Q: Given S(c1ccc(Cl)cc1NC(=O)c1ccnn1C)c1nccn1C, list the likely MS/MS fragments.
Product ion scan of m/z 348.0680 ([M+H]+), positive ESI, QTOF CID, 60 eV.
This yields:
71.991 (3);
109.041 (100);
113.018 (7);
114.026 (3);
148.994 (2);
183.963 (6);
255.043 (2);
287.016 (2)
